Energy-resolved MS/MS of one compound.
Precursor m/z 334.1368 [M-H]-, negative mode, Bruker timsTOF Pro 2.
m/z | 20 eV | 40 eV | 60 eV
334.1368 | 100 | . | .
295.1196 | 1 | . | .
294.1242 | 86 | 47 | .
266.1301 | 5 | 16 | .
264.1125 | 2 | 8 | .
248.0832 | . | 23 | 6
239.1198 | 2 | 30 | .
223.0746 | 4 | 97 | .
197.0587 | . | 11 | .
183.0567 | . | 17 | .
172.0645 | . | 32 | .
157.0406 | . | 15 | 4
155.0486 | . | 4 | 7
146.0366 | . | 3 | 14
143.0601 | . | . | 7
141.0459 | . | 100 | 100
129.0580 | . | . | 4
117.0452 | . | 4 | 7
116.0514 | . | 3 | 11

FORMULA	C17H19F2N3O2
SMILES	O=C(CCC1CCCO1)Nc1cnn(-c2ccccc2)c1C(F)F
